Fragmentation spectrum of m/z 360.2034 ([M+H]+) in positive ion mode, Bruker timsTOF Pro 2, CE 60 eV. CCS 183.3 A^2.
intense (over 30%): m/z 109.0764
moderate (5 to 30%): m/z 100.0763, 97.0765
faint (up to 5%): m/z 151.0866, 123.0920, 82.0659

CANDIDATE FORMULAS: C18H25N5O3 (+1.1 ppm), C15H29ClF3N3O (+2.8 ppm), C18H28ClF2N3 (+6.0 ppm), C11H30N5O6P (+7.7 ppm); 40 CHNOPSFCl formulas within 10 ppm
FORMULA: C18H25N5O3
DIAGNOSTIC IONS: 100.0763 = methylene-morpholinium
GROUPS: amide; morpholine; pyrazole
SMILES: C(CC(=O)N1CCOC(C)C1c1nc(C2CC2)no1)c1cnn(C)c1C
